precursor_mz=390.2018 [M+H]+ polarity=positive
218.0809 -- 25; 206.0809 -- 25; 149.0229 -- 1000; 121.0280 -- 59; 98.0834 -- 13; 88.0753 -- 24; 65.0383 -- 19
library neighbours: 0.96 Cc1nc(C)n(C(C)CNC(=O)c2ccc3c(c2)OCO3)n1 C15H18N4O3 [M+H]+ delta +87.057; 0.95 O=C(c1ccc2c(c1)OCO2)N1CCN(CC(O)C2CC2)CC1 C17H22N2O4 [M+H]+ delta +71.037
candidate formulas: C18H29F2N3O2S (-0.9 ppm), C20H27N3O5 (-1.4 ppm), C26H25F2N (-2.5 ppm), C20H33ClFNOS (-2.6 ppm), C19H30F2NO3P (+3.6 ppm); 35 CHNOPSFCl formulas within 5 ppm
formula: C20H27N3O5
fragments: 149.0229 C8H5O3+, 121.0280 C7H5O2+
smiles: COCCN1CCC(N2CCCN(C(=O)c3ccc4c(c3)OCO4)CC2)C1=O
name: 3-[4-(2H-1,3-BENZODIOXOLE-5-CARBONYL)-1,4-DIAZEPAN-1-YL]-1-(2-METHOXYETHYL)PYRROLIDIN-2-ONE
instrument: Orbitrap ID-X
collision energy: NCE 60%
